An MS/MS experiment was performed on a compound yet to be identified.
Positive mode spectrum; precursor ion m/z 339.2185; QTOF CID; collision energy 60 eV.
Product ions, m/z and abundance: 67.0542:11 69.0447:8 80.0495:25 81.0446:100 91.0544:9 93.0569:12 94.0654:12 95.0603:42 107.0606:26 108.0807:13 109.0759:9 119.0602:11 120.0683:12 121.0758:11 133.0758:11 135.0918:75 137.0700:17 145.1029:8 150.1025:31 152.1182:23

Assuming [M+H]+, what neutral mass results? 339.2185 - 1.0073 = 338.2112 Da.
Of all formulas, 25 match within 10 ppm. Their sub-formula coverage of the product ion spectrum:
C20H26N4O +1.7 ppm, 100%
C17H27FN4O2 -1.7 ppm, 100%
C18H31N2O2P -3.2 ppm, 100%
C13H23FN10 +6.2 ppm, 100%
Fragment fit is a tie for C20H26N4O and C13H23FN10. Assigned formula C20H26N4O (+1.7 ppm, RDBE 10).
Fragment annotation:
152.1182 C8H14N3+, loss of C12H13NO
150.1025 C8H12N3+, loss of C12H15NO
137.0700 C7H9N2O+, loss of C13H18N2
135.0918 C8H11N2+, loss of C12H16N2O
108.0807 C7H10N+, loss of C13H17N3O
107.0606 C6H7N2+, loss of C14H20N2O
95.0603 C5H7N2+, loss of C15H20N2O
81.0446 C4H5N2+, loss of C16H22N2O
80.0495 C5H6N+, loss of C15H21N3O
Conclusion: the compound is CC1(CNC(=O)N2CCC(c3ccn[nH]3)CC2)Cc2ccccc2C1, formula C20H26N4O.
